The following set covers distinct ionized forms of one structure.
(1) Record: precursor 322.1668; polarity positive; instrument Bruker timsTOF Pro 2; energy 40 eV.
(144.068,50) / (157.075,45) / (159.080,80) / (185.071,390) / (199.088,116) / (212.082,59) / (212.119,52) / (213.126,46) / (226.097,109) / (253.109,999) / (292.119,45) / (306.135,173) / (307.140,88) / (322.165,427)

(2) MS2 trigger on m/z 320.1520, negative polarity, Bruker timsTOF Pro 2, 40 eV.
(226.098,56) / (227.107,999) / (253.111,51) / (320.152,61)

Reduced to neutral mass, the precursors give 321.1595 from 322.1668 as [M+H]+, 321.1593 from 320.1520 as [M-H]-.
Q: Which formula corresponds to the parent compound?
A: C18H19N5O
Q: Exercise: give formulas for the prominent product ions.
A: from the [M-H]- precursor, 227.107 C13H13N3O-, 226.098 C13H12N3O-
Q: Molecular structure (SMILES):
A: n1ccc(Nc2ccc(Oc3ccc(C)nn3)cc2)nc1C(C)C
Q: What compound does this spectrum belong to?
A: N-{4-[(6-methylpyridazin-3-yl)oxy]phenyl}-2-(propan-2-yl)pyrimidin-4-amine
